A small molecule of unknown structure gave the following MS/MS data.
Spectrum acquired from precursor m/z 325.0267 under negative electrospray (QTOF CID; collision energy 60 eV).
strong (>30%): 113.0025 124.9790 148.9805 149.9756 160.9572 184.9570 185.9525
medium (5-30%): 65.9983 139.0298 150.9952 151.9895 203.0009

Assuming [M-H]-, what neutral mass results? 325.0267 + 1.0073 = 326.0340 Da.
Entry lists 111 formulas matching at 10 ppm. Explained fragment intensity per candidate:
C9H15N2O7PS +0.7 ppm, 92%
C13H12Cl2N4O2 +0.8 ppm, 100%
C12H12ClN4O3P +1.3 ppm, 100%
C10H11N6O3PS -3.4 ppm, 100%
Parsimony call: C13H12Cl2N4O2 (+0.8 ppm, RDBE 9) beats C12H12ClN4O3P, which covers the fragments equally but needs more heteroatom kinds.
Going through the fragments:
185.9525 C7H2Cl2NO-, loss of C6H9N3O
184.9570 C8H3Cl2O-, loss of C5H8N4O
160.9572 C6H3Cl2O-, loss of C7H8N4O
149.9756 C7HClNO-, loss of C6H10ClN3O
148.9805 C8H2ClO-, loss of C5H9ClN4O
124.9790 C6H2ClO-, loss of C7H9ClN4O
113.0025 C8HO-, loss of C5H10Cl2N4O
Taken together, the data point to N-(6,7-dichloro-2,3-dihydro-1-benzofuran-3-yl)-1-ethyl-1H-1,2,3-triazole-5-carboxamide (C13H12Cl2N4O2; CCn1nncc1C(=O)NC1COc2c1ccc(Cl)c2Cl).
